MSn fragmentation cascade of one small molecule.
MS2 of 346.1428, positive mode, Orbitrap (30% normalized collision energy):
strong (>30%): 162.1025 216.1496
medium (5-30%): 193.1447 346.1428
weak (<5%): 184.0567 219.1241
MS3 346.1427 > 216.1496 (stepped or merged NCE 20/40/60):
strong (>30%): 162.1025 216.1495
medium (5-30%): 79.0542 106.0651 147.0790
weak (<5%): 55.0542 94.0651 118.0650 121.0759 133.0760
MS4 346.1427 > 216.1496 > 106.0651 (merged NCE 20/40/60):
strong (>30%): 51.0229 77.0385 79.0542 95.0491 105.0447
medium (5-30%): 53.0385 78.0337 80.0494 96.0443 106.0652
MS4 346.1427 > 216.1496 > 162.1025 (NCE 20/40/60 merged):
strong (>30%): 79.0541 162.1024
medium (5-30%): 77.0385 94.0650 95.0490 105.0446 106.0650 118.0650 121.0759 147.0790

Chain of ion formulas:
C17H21ClN5O+ -(C4H3ClN2O)-> C13H18N3+ -(C4H6)-> C9H12N3+
{"adduct": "[M+H]+", "formula": "C17H20ClN5O", "smiles": "Clc1cnc(OC2CCN(c3ncnc4c3CCCC4)CC2)nc1"}
